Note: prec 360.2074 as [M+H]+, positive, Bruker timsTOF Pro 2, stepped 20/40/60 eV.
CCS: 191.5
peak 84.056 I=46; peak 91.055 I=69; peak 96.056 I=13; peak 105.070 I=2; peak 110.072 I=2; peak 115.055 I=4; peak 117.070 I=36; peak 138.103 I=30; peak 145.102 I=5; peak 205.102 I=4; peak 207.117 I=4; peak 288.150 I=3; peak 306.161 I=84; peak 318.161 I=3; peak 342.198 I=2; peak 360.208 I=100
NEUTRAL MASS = 359.1998
FORMULA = C23H25N3O
DIAGNOSTIC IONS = 91.055 = benzyl/tropylium
SMILES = O=C(Nc1ccnn1CC1CC1)C(CCc1ccccc1)c1ccccc1
